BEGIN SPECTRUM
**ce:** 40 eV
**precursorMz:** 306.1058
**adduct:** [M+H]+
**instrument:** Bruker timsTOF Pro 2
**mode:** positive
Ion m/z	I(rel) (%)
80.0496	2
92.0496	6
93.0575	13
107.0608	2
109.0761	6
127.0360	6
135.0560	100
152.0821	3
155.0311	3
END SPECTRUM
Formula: C15H13F2N3O2
Structural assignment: O=C(NCc1cccnc1)NC1COc2cc(F)cc(F)c21
